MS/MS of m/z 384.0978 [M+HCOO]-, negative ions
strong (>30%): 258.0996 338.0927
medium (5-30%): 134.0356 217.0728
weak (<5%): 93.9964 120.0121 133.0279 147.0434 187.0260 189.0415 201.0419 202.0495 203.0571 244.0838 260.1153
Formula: C13H17N5O4S
Precursor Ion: C14H18N5O6S-
Groups: amide; sulfonamide; pyridine; piperazine; imidazole
Smiles: CC1CN(C(=O)c2cnc3[nH]c(=O)[nH]c3c2)CCN1S(C)(=O)=O
Instrument: Orbitrap ID-X
Collision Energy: stepped or merged NCE 15/20/60
